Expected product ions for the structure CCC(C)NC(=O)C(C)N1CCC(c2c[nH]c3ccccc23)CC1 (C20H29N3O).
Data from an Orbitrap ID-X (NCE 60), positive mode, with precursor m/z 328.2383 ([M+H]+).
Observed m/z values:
56.0494 18
58.0651 100
84.0806 62
110.0963 7
130.0651 3
142.0651 19
144.0807 2
155.0727 2
156.0807 3
170.0964 13
184.1121 2
227.1543 17
